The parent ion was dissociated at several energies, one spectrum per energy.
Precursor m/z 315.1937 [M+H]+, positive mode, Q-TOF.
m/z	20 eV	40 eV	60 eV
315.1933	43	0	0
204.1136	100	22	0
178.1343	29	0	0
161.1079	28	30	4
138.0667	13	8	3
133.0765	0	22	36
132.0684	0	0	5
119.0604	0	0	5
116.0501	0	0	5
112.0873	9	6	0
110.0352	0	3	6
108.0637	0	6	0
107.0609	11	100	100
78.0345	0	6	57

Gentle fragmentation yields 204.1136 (C11H14N3O+) as the main ion, while stronger fragmentation makes 107.0609 (C6H7N2+) the main ion.
Note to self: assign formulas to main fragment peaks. 204.1136 C11H14N3O+, 178.1343 C10H16N3+, 161.1079 C10H13N2+, 138.0667 C6H8N3O+, 133.0765 C8H9N2+, 107.0609 C6H7N2+, 78.0345 C5H4N+. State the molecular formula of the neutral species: C16H22N6O. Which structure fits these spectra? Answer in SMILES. CCn1cc(NC(=O)NC2CCN(c3ccccn3)CC2)cn1.
